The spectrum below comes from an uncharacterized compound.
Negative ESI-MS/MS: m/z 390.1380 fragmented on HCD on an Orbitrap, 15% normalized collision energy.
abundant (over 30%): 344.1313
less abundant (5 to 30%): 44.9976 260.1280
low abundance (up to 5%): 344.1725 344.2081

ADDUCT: [M+HCOO]-
NEUTRAL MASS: 345.1399
FORMULA: C19H23NO3S
RDBE: 9
SMILES: CC(O)(CNC(=O)C1(c2ccccc2)CCOCC1)c1cccs1
